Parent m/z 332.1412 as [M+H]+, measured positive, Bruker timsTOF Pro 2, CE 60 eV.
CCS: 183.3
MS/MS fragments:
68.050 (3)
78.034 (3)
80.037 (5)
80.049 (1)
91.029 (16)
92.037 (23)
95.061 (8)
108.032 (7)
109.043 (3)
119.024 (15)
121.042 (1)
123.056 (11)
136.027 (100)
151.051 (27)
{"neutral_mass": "331.1332", "precursor_ion": "C17H19FN3O3+", "formula": "C17H18FN3O3", "smiles": "C1COC(c2ccc(F)cc2)CN1C(=O)Nc1cccnc1OC"}
